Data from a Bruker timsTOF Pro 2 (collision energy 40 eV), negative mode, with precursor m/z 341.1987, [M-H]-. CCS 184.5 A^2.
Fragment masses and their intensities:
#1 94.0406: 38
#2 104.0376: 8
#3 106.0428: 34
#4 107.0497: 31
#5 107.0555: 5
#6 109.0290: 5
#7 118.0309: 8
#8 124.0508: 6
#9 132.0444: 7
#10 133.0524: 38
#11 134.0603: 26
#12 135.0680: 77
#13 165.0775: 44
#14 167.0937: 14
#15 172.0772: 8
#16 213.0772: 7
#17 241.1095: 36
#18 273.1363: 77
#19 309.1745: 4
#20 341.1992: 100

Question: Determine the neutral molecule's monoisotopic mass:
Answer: 342.2056
Question: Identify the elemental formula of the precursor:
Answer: C19H25N4O2-
Question: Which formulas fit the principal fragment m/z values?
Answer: 273.1363 C14H17N4O2-; 165.0775 C7H9N4O-; 135.0680 C6H7N4-
Question: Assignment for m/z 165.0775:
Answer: C7H9N4O-
Question: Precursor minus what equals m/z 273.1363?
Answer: C5H8
Question: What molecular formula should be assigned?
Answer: C19H26N4O2
Question: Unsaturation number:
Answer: 9
Question: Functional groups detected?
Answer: methoxy, tertiary amine, benzene ring, pyrrolidine
Question: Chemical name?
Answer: 4-[(3S,4S)-1-{[3-(cyclopentyloxy)phenyl]methyl}-4-methoxypyrrolidin-3-yl]-1H-1,2,3-triazole
Question: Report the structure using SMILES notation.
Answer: COC1CN(Cc2cccc(OC3CCCC3)c2)CC1c1c[nH]nn1
